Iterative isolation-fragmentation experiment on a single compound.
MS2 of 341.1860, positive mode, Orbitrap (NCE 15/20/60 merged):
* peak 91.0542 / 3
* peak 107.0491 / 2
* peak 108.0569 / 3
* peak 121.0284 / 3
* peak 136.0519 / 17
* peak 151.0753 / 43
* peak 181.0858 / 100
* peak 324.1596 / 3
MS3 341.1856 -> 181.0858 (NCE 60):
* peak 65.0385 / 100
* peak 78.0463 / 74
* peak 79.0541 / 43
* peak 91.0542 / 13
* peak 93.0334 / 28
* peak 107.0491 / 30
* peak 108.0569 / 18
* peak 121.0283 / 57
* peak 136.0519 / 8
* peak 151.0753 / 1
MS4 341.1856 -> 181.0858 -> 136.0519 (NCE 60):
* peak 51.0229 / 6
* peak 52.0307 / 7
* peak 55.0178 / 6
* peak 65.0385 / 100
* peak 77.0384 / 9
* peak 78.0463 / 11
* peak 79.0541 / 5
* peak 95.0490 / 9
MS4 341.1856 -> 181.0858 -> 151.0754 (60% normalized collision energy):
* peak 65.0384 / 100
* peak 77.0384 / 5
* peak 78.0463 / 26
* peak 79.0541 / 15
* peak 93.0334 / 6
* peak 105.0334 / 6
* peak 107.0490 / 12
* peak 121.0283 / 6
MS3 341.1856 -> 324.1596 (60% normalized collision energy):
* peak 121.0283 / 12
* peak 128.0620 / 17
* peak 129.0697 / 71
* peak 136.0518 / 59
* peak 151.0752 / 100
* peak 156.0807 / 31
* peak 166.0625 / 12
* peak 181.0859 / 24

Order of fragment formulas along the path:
C20H25N2O3+ -(C10H12N2)-> C10H13O3+ -(C2H5O)-> C8H8O2+
C20H25N2O3+ -(C10H12N2)-> C10H13O3+ -(CH2O)-> C9H11O2+
C20H25N2O3+ -(H3N)-> C20H22NO3+
Adduct: [M+H]+
Formula: C20H24N2O3
Smiles: c1c(OC)c(CNCCc2c[nH]c3ccccc23)cc(OC)c1OC
Name: 2-(1H-indol-3-yl)-N-(2,4,5-trimethoxybenzyl)ethanamine
